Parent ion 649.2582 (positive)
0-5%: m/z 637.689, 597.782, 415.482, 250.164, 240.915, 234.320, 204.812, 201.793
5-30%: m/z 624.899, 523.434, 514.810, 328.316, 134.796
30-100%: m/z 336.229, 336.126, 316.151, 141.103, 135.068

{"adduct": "[2M+Na]+", "neutral_mass": "313.1339", "formula": "C16H16FN5O", "smiles": "Cc1nnc2ccc(N3CC(O)CC3c3cccc(F)c3)nn12", "name": "5-(3-fluorophenyl)-1-{3-methyl-[1,2,4]triazolo[4,3-b]pyridazin-6-yl}pyrrolidin-3-ol", "instrument": "Bruker timsTOF Pro 2", "collision_energy": "60 eV", "ccs": "278.2"}
